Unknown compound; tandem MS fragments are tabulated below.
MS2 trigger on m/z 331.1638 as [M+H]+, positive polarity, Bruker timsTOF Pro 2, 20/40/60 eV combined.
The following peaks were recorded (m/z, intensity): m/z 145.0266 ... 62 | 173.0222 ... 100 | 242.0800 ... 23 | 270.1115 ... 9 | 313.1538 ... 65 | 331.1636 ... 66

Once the [M+H]+ adduct is accounted for, M = 331.1638 - 1.0073 = 330.1565 Da.
Searched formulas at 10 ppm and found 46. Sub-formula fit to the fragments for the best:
C16H21F3N2O2 +3.1 ppm, 100%
C14H18N8O2 +3.8 ppm, 100%
C18H22N2O4 -4.3 ppm, 100%
Fragment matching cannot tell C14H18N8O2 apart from C16H21F3N2O2; the correct formula is C16H21F3N2O2 (+3.1 ppm, RDBE 6).
Observed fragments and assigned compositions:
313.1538 C16H20F3N2O+, loss of water (H2O)
270.1115 C14H15F3NO+, loss of C2H7NO
242.0800 C12H11F3NO+, loss of C4H11NO
173.0222 C8H4F3O+, loss of C8H18N2O
145.0266 C7H4F3+, loss of C9H18N2O2
Spectrum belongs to 2-methyl-1-{4-[2-(trifluoromethyl)benzoyl]piperazin-1-yl}propan-2-ol (C16H21F3N2O2); structure given as CC(C)(O)CN1CCN(C(=O)c2ccccc2C(F)(F)F)CC1.
